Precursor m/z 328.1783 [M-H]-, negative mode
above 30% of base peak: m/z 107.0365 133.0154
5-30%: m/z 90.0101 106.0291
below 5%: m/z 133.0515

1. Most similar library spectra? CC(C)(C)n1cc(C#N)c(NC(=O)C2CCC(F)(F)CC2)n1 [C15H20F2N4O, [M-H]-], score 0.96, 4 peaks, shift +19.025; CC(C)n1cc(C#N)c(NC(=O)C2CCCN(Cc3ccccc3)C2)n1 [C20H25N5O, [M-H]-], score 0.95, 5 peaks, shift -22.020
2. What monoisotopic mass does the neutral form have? 329.1852
3. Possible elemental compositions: C17H23N5O2 (+1.2 ppm), C14H24FN5O3 (-2.3 ppm), C17H28FNO2S (+9.4 ppm); 27 CHNOPSFCl formulas within 10 ppm
4. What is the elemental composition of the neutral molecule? C17H23N5O2
5. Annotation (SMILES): CC(C)n1cc(C#N)c(NC(=O)C2CC(=O)N(C3CCCC3)C2)n1
6. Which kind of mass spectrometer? Bruker timsTOF Pro 2
7. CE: 60 eV
8. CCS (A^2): 192.3
